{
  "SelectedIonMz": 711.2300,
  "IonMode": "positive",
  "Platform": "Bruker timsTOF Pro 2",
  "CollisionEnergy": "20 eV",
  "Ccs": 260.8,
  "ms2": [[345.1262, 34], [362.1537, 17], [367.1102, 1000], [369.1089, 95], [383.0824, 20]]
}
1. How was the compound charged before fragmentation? [2M+Na]+
2. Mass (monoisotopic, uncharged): 344.1195
3. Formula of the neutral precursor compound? C18H20N2O3S
4. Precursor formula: C36H40N4NaO6S2+
